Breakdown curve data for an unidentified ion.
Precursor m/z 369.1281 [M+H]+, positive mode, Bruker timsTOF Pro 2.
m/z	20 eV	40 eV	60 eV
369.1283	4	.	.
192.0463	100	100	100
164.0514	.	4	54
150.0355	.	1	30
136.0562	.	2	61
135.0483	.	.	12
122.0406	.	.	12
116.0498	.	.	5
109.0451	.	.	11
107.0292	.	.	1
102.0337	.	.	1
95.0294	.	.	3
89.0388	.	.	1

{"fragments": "192.0463 C10H7FNO2+, 164.0514 C9H7FNO+, 150.0355 C8H5FNO+, 136.0562 C8H7FN+, 122.0406 C7H5FN+, 109.0451 C7H6F+", "formula": "C17H21FN2O4S", "smiles": "C1(=O)CCc2cc(C(=O)N(C(C)CS(C)(=O)=O)C3CC3)c(F)cc2N1"}
